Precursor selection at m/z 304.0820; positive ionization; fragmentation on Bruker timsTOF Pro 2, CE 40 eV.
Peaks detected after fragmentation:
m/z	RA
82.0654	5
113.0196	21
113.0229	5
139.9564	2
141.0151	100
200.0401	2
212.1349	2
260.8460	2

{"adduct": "[M+H]+", "formula": "C13H15F2NO3S", "smiles": "CC1C(C)S(=O)(=O)CCN1C(=O)c1cc(F)cc(F)c1", "name": "4-(3,5-difluorobenzoyl)-2,3-dimethyl-1lambda6-thiomorpholine-1,1-dione"}
